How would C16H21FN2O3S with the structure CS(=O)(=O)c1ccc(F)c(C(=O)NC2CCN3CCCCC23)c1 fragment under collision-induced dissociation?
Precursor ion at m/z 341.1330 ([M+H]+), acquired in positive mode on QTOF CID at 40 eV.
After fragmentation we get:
124.113,100 / 341.134,55 / 96.082,29 / 201.002,24 / 262.148,6 / 122.097,6 / 258.060,4
CCS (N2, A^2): 183.6
